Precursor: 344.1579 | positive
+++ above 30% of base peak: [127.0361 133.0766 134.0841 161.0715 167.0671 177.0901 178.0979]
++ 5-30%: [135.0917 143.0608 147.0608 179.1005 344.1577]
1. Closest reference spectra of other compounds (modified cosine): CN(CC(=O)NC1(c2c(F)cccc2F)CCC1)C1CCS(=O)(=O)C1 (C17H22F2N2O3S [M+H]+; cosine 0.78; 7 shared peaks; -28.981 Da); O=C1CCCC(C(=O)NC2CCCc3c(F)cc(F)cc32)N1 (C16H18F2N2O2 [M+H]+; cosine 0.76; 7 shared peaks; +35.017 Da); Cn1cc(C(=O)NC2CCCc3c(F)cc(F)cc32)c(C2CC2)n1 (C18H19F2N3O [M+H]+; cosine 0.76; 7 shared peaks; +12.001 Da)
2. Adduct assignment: [M+H]+
3. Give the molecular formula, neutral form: C19H19F2N3O
4. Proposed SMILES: NC(=O)N1CCc2ccc(NC3CC(c4cc(F)cc(F)c4)C3)cc21
5. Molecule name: 6-{[3-(3,5-difluorophenyl)cyclobutyl]amino}-2,3-dihydro-1H-indole-1-carboxamide
6. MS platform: Bruker timsTOF Pro 2
7. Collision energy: stepped 20/40/60 eV
8. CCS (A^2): 187.8
